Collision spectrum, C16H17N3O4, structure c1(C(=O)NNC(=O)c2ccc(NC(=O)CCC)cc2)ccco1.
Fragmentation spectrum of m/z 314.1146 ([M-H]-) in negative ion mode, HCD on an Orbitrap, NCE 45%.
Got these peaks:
dominant:
41.998 [CNO-]	162.092 [C10H12NO-]
intermediate:
92.050 [C6H6N-]	133.040 [C7H5N2O-]	151.014 [C6H3N2O3-]	174.092 [C11H12NO-]	203.082 [C11H11N2O2-]	246.088 [C12H12N3O3-]
